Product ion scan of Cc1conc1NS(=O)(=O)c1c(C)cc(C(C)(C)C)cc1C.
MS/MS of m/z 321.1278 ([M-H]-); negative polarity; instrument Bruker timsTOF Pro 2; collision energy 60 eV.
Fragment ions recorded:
**low** 95.0250 [C4H3N2O-], 163.0612
**mid** 63.9621 [O2S-], 177.1287
**high** 161.1334 [C12H17-]
Collision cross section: 180.7
